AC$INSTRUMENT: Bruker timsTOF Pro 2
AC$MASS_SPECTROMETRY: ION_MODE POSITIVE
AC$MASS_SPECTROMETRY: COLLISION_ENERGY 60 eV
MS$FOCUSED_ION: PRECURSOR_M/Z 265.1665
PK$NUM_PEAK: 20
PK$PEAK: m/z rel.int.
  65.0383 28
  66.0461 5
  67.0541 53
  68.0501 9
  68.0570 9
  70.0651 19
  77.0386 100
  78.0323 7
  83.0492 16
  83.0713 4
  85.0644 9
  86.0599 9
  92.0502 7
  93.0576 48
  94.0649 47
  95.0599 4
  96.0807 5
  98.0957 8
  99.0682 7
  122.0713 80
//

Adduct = [M+H]+
Neutral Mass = 264.1586
Fragments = 122.0713 C6H8N3+, 93.0576 C6H7N+, 67.0541 C5H7+
Formula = C13H20N4O2
Groups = amide
Smiles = CN(CC1CCCO1)C(=O)C1CCc2[nH]nnc2C1
